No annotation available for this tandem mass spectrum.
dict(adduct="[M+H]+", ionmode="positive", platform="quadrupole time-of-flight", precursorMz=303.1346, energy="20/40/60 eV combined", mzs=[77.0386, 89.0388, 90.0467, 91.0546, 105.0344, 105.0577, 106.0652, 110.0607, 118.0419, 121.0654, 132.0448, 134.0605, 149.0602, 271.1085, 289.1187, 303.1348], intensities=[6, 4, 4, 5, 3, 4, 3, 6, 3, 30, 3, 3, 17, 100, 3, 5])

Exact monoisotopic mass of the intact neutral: 302.1267. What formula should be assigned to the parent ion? C16H19N2O4+. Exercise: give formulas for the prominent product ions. 271.1085 C15H15N2O3+, 149.0602 C9H9O2+, 121.0654 C8H9O+. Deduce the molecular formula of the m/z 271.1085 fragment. C15H15N2O3+. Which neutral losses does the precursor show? CH4O (methanol) to 271.1085. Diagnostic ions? 91.0546 = benzyl/tropylium, 77.0386 = phenyl. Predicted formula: C16H18N2O4. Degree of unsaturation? 9. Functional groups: ester; amide; methoxy; benzene ring. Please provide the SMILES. c1cc(CNC(=O)Cc2c(C)noc2C)ccc1C(=O)OC. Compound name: methyl 4-{[2-(3,5-dimethyl-1,2-oxazol-4-yl)acetamido]methyl}benzoate.
